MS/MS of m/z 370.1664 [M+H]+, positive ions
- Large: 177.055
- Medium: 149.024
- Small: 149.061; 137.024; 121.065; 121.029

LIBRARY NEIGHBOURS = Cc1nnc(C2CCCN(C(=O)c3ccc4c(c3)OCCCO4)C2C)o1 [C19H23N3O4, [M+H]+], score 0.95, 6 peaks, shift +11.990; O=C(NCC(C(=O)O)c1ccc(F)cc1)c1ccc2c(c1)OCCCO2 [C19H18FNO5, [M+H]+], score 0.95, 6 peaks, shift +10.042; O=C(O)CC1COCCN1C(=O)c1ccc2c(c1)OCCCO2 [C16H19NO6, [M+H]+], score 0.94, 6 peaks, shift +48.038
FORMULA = C21H23NO5
NAME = 2-{[(3,4-dihydro-2H-1,5-benzodioxepin-7-yl)formamido]methyl}-2-phenylbutanoic acid
SMILES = CCC(CNC(=O)c1ccc2c(c1)OCCCO2)(C(=O)O)c1ccccc1
INSTRUMENT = Bruker timsTOF Pro 2
COLLISION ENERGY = 40 eV
CCS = 187.7
